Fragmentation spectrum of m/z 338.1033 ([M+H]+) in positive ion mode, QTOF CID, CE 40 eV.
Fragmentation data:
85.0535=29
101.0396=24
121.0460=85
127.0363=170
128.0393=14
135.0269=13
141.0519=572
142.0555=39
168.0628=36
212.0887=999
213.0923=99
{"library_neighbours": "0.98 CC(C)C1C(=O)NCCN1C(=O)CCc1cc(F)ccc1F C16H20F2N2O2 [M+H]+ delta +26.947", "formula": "C17H17F2NO2S", "name": "N-[2-(benzenesulfinyl)ethyl]-3-(2,5-difluorophenyl)propanamide", "smiles": "O=C(CCc1cc(F)ccc1F)NCCS(=O)c1ccccc1"}
